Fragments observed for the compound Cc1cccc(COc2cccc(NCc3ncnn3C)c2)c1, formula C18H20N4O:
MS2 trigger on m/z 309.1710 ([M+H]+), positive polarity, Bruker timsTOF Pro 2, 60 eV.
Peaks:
<mz>77.039 79.055 84.056 93.058 103.055 105.070 121.053 153.070 154.078</mz>
<intensity>32 27 31 13 25 100 3 2 2</intensity>
<annotation>"C6H5+" "C6H7+" "C3H6N3+" "C6H7N+" "C8H7+" "C8H9+" "" "C12H9+" "C12H10+"</annotation>
